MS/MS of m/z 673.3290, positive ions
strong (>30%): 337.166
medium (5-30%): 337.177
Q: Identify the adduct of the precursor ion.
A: [2M+H]+
Q: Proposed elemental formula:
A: C18H25ClN2O2
Q: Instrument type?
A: Bruker timsTOF Pro 2
Q: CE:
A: 20 eV
Q: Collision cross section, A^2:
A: 254.0
